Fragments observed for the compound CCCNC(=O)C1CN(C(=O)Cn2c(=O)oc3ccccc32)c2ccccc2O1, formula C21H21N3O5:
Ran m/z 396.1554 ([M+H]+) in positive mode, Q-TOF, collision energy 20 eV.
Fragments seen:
strong (>30%): 148.0398 176.0346 396.1562
medium (5-30%): 134.0603 203.1180 221.1290 233.1285
